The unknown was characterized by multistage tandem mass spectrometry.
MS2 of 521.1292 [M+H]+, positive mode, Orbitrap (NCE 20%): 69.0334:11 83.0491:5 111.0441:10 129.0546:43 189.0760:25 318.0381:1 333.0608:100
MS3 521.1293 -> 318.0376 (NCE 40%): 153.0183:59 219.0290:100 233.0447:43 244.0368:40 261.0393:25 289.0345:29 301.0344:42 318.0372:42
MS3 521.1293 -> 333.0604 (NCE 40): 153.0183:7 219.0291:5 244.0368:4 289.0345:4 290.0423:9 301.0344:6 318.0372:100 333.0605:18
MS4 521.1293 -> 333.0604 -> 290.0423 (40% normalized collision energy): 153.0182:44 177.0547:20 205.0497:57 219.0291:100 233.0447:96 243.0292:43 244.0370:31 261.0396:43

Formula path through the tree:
C24H25O13+ -(C9H15O5)-> C15H10O8+
C24H25O13+ -(C8H12O5)-> C16H13O8+ -(C2H3O)-> C14H10O7+
FORMULA	C24H24O13
CLASS	Flavonoid glycosides
SMILES	COc1c(O)cc(-c2oc3cc(O)cc(O)c3c(=O)c2OC2OC(C)C(OC(C)=O)C(O)C2O)cc1O
